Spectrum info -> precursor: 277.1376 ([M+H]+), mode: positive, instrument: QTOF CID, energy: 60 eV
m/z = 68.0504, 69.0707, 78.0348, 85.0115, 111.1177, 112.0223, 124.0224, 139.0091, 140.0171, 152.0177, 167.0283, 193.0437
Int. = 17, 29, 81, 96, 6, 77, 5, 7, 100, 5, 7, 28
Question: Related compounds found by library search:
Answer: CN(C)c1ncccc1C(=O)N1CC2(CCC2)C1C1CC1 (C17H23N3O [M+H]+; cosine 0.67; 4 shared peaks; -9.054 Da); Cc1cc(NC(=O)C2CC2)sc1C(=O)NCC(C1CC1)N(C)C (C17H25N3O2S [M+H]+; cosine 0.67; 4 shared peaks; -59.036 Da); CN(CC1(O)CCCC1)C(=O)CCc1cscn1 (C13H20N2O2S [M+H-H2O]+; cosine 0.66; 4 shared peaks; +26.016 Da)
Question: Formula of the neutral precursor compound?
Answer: C15H20N2OS
Question: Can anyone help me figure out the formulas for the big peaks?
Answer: 193.0437 C9H9N2OS+; 167.0283 C7H7N2OS+; 69.0707 C5H9+
Question: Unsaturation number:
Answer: 7
Question: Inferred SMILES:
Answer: Cc1cc2c(=O)[nH]c(C3CCCC(C)(C)C3)nc2s1
